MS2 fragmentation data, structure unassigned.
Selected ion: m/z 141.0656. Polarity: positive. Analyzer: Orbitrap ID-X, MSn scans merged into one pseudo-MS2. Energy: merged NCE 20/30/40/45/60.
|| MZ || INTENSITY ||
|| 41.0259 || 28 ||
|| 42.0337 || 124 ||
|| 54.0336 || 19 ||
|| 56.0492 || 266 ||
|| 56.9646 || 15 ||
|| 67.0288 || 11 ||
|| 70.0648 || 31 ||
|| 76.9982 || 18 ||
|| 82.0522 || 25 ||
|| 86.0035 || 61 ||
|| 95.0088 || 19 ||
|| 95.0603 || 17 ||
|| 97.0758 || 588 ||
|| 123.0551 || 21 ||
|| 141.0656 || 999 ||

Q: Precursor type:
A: [M+H]+
Q: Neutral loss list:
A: CO2 (carbon dioxide) to 97.0758
Q: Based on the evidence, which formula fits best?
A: C6H8N2O2
Q: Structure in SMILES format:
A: Cc1n[nH]c(C)c1C(=O)O
